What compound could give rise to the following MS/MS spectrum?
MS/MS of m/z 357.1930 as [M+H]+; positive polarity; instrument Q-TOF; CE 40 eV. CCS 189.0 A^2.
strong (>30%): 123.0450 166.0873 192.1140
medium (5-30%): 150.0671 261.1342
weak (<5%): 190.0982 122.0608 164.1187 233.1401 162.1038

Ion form [M+H]+; neutral M computed as 357.1930 - 1.0073 = 356.1857.
Accurate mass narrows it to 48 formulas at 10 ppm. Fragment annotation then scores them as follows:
C12H24N10OS +0.6 ppm, 100%
C17H29N2O4P -2.2 ppm, 100%
C19H24N4O3 +2.5 ppm, 100%
Coverage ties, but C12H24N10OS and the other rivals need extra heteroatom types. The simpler C19H24N4O3 is right (+2.5 ppm; RDBE 10).
Diagnostic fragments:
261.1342 C13H17N4O2+, loss of C6H8O
192.1140 C10H14N3O+, loss of C9H11NO2
190.0982 C10H12N3O+, loss of C9H13NO2
166.0873 C9H12NO2+, loss of C10H13N3O
150.0671 C7H8N3O+, loss of C12H17NO2
123.0450 C7H7O2+, loss of C12H18N4O
Explained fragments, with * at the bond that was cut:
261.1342 *C(=O)N1CCOC(c2ccnc(N3CCCC3)n2)C1
123.0450 *C(=O)c1oc(C)cc1C
Final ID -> Cc1cc(C)c(C(=O)N2CCOC(c3ccnc(N4CCCC4)n3)C2)o1 | C19H24N4O3
